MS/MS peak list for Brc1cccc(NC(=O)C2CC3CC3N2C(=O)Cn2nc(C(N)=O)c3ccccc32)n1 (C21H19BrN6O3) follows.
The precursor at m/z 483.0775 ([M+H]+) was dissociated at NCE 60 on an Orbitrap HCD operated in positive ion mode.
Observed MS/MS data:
strong (>30%): 131.0605 159.0554 80.0494 198.9505 94.0651 209.0714
medium (5-30%): 108.0444 266.0929 82.0651 104.0495 174.0665 210.1030 185.0349 145.0398 181.0764 122.0601 238.0979 163.0504 129.0449 130.0526
